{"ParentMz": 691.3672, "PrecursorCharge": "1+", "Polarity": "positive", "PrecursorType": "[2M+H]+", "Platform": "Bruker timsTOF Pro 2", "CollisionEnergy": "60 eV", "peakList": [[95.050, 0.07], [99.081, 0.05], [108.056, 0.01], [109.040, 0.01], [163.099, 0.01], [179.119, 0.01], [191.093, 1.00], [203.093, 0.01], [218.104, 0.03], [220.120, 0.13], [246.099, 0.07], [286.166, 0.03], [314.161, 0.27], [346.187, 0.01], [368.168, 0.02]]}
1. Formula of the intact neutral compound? C17H23N5O3
2. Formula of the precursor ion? C34H47N10O6+
3. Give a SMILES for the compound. COC1(C(=O)N2CC(C)(c3nnc(-c4cn(C)cn4)o3)C2)CCCC1
